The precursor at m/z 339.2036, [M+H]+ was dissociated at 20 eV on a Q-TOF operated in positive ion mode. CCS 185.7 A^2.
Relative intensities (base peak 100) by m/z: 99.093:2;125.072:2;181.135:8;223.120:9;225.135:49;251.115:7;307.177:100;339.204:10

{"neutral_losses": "CH4O (methanol) to 307.177", "formula": "C16H26N4O4", "smiles": "O=C(CC(C)(C)OC)N1CCN(CC(=O)Nc2cc(C)on2)CC1"}
